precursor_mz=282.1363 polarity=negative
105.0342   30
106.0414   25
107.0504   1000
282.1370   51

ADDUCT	[M-H]-
CANDIDATE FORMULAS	C7H19ClFN9 (-0.1 ppm), C15H17N5O (+0.9 ppm), C13H22N3O2P (-4.9 ppm), C11H25NO5S (-6.2 ppm), C8H22N5O4P (+9.3 ppm); 17 CHNOPSFCl formulas within 10 ppm
FORMULA	C15H17N5O
FRAGMENTS	107.0504 C7H7O-, 105.0342 C7H5O-
GROUPS	benzene ring; pyrimidine
SMILES	Cc1ccc(OCCNc2cc(C)nc3ncnn23)cc1
INSTRUMENT	Bruker timsTOF Pro 2
COLLISION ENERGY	20/40/60 eV combined
CCS	174.9
